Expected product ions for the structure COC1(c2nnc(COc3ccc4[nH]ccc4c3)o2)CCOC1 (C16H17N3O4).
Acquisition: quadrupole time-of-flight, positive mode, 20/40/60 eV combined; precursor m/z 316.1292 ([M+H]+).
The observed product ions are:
m/z	Abund %	ion
97.029	41
104.050	25	C7H6N+
116.050	63	C8H6N+
118.065	25	C8H8N+
130.066	45	C9H8N+
133.053	100	C8H7NO+
141.045	31
143.061	49
146.060	72	C9H8NO+
151.051	55	C7H7N2O2+
171.056	55
172.064	64
185.073	28
214.062	68	C11H8N3O2+
284.104	67	C15H14N3O3+
